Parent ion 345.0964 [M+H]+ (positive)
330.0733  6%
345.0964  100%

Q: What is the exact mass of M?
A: 344.0896
Q: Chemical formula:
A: C18H16O7
Q: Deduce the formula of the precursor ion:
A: C18H17O7+
Q: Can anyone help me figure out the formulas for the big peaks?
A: 330.0733 C17H14O7+
Q: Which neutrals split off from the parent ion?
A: CH3 (a methyl radical) to 330.0733
Q: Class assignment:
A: Phenylpropanoids and polyketides / Flavonoids
Q: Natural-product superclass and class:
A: Shikimates and Phenylpropanoids; Flavonoids; Flavonols
Q: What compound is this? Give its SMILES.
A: COc1cc(O)c2c(=O)c(OC)c(-c3ccc(OC)c(O)c3)oc2c1
Q: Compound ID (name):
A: Ayanin
Q: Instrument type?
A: Orbitrap ID-X
Q: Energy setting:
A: NCE 20
